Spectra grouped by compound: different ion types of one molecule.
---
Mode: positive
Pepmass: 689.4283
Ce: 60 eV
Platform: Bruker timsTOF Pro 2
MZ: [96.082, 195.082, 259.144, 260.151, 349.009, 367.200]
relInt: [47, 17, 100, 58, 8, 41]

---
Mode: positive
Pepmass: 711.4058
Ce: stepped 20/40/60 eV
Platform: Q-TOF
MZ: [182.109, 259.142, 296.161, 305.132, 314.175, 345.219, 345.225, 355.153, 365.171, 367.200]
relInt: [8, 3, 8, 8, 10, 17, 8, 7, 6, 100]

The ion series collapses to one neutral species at 344.2105 from 689.4283 as [2M+H]+; 344.2083 from 711.4058 as [2M+Na]+.
Formula: C20H28N2O3
Fragments: from the [2M+Na]+ precursor, 367.200 C20H28N2NaO3+, 314.175 C19H24NO3+, 259.142 C13H20N2NaO2+
Smiles: O=C(NCc1cccc(COC2CCCC2)c1)NC1CC2CCC1O2
